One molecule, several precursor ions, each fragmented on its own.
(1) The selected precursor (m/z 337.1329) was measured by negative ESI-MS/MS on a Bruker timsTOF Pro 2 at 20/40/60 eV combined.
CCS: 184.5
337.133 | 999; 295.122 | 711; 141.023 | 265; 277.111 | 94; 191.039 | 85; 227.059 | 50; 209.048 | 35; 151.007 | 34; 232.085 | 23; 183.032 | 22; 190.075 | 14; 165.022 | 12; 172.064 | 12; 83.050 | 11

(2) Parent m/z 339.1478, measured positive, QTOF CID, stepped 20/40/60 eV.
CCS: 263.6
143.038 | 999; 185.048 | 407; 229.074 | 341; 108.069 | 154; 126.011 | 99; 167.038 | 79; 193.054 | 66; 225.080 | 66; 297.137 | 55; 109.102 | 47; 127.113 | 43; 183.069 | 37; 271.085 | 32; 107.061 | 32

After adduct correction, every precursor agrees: 338.1402 from 337.1329 as [M-H]-; 338.1405 from 339.1478 as [M+H]+.
- Composition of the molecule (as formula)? C17H23ClN2O3
- What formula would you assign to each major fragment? from the [M+H]+ precursor, 229.074 C10H14ClN2O2+, 185.048 C8H10ClN2O+, 167.038 C8H8ClN2+, 143.038 C6H8ClN2+, 126.011 C6H5ClN+
- Which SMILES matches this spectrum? CCC(OC1CCCC1)C(=O)Nc1cc(Cl)ccc1NC(C)=O
